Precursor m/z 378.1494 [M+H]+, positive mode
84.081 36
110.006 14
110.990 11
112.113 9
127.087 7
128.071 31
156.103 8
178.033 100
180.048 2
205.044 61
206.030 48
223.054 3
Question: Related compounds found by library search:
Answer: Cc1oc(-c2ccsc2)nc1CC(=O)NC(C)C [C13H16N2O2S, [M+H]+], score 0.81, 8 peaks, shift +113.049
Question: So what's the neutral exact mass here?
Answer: 377.1409
Question: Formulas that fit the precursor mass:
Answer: C18H23N3O4S (+3.2 ppm), C21H20ClN5 (+3.7 ppm), C13H21F2N7O2S (-6.4 ppm); 99 CHNOPSFCl formulas within 10 ppm
Question: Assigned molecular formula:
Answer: C18H23N3O4S
Question: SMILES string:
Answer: N(C(=O)Cc1nc(-c2cccs2)oc1C)C1CCN(C(=O)OCC)CC1
Question: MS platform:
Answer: Bruker timsTOF Pro 2
Question: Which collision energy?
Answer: 40 eV
Question: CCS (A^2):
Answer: 185.5
